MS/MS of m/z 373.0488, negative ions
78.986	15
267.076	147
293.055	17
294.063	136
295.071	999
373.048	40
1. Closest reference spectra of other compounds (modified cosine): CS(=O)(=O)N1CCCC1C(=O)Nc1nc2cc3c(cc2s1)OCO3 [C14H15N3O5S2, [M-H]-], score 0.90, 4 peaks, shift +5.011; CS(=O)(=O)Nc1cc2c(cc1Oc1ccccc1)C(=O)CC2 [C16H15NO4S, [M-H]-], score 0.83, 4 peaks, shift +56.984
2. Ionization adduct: [M-H]-
3. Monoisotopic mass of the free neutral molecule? 374.0573
4. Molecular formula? C17H14N2O6S
5. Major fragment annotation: 295.071 C16H11N2O4-, 294.063 C16H10N2O4-, 267.076 C15H11N2O3-
6. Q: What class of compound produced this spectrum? 1-benzopyrans
7. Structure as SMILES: O(c1ccccc1)c1cc2c(=O)c(NC=O)coc2cc1NS(C)(=O)=O
8. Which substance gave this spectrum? Iguratimod
9. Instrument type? Orbitrap ID-X
10. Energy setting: 30% (normalized)
